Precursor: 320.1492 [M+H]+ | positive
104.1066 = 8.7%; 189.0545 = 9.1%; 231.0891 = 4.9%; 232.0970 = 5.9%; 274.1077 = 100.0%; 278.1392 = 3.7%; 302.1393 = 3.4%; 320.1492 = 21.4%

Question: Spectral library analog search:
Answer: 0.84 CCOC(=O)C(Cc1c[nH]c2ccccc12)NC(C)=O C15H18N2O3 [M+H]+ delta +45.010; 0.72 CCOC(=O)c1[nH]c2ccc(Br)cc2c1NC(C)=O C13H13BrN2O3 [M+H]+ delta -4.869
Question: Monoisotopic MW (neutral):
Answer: 319.1420
Question: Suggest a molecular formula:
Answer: C17H21NO5
Question: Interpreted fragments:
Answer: 274.1077 C15H16NO4+, 189.0545 C11H9O3+, 104.1066 C5H14NO+
Question: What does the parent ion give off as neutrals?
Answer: C2H6O (ethanol) to 274.1077
Question: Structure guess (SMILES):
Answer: CCOCCCN1C(=O)C(O)=C(C(C)=O)C1c1ccc(O)cc1
Question: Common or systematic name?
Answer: 4-acetyl-1-(3-ethoxypropyl)-3-hydroxy-5-(4-hydroxyphenyl)-1,5-dihydro-2H-pyrrol-2-one
Question: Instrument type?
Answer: Orbitrap ID-X
Question: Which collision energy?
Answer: 15% (normalized)
